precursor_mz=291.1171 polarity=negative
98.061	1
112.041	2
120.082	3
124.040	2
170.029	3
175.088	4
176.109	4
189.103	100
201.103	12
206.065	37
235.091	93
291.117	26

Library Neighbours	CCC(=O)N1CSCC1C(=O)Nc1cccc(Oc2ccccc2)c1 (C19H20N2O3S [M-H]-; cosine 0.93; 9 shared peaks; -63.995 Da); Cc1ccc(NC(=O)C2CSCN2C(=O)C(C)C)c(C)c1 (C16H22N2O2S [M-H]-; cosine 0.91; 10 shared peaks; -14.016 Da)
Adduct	[M-H]-
Neutral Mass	292.1245
Formula	C15H20N2O2S
Precursor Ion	C15H19N2O2S-
Groups	amide; thioether; benzene ring
Smiles	CCC(=O)N1CSCC1C(=O)Nc1ccc(C)cc1C
Name	N-(2,4-dimethylphenyl)-3-propanoyl-1,3-thiazolidine-4-carboxamide
Instrument	Bruker timsTOF Pro 2
Collision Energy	20 eV
Ccs	182.3
